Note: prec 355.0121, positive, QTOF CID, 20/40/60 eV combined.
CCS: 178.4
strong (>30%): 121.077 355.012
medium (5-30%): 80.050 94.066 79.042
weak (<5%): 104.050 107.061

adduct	[M+H]+
formula	C14H15BrN2O2S
smiles	Cc1cc(Br)cc(S(=O)(=O)NC(C)c2ccncc2)c1
name	3-bromo-5-methyl-N-[1-(pyridin-4-yl)ethyl]benzene-1-sulfonamide
